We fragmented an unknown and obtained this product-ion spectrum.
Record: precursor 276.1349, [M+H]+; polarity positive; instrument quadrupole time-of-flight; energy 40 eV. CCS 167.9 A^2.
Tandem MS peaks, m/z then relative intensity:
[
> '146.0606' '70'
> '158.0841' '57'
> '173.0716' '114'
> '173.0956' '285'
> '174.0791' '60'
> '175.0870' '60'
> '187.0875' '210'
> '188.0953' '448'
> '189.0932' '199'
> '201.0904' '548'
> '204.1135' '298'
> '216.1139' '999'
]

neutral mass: 275.1270
precursor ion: C14H18N3O3+
fragments: 216.1139 C12H14N3O+, 204.1135 C11H14N3O+, 188.0953 C11H12N2O+
formula: C14H17N3O3
groups: amide; methoxy; benzene ring; pyrazole
smiles: COCC(=O)Nc1cc(-c2cccc(OC)c2)nn1C
name: 2-methoxy-N-[3-(3-methoxyphenyl)-1-methyl-1H-pyrazol-5-yl]acetamide
